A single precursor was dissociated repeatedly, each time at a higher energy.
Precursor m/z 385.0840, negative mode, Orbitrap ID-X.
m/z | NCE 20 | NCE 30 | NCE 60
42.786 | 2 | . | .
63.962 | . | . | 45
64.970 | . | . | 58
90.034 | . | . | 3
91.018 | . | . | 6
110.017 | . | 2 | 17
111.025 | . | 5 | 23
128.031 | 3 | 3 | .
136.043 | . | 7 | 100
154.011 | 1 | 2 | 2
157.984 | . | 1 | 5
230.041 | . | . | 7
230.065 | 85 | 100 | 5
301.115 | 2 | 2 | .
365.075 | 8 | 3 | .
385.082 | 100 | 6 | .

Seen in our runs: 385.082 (C17H16F3N2O3S-) tops the low-energy scan, 136.043 (C4H10NO2S-) tops the high-energy scan.
Q: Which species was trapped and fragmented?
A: [M-H]-
Q: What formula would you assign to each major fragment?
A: 136.043 C4H10NO2S-; 64.970 HO2S-; 63.962 O2S-
Q: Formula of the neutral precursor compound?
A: C17H17F3N2O3S
Q: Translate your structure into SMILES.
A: c1cc(S(=O)(=O)NC(C)CC)cc(C(=O)Nc2ccc(F)c(F)c2)c1F
